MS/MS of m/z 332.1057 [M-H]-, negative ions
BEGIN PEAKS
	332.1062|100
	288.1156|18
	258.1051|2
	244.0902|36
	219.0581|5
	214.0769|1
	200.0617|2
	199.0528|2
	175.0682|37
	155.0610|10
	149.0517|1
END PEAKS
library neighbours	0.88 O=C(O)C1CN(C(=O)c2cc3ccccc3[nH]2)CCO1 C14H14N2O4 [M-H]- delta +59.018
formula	C16H16FN3O4
precursor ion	C16H15FN3O4-
fragments	288.1156 C15H15FN3O2-; 244.0902 C13H11FN3O-; 175.0682 C10H8FN2-; 155.0610 C10H7N2-
smiles	Cc1nc2cc(F)cc(C(=O)N3CCOC(C(=O)O)C3)c2nc1C
instrument	Bruker timsTOF Pro 2
collision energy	20/40/60 eV combined
ccs	170.4
